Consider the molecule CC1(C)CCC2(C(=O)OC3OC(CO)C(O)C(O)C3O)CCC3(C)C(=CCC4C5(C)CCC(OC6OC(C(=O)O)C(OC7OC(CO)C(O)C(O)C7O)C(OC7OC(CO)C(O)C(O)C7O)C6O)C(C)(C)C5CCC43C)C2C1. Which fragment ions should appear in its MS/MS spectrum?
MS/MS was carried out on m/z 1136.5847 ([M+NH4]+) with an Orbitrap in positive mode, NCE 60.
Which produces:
141.018   1.00 "C6H5O4+"; 85.028   0.94 "C4H5O2+"; 95.012   0.46 "C5H3O2+"; 95.085   0.41; 107.085   0.37; 97.028   0.37 "C5H5O2+"; 189.165   0.31; 81.070   0.30 "C6H9+"
